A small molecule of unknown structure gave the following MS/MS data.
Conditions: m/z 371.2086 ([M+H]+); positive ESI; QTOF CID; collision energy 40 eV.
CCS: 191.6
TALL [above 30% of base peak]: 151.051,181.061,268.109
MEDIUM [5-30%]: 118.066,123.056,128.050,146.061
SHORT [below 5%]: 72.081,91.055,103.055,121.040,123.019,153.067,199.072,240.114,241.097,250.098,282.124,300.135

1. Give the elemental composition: C20H26N4O3
2. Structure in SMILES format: COCCn1nc(C(=O)NCC(c2ccccc2)N2CCCC2)ccc1=O
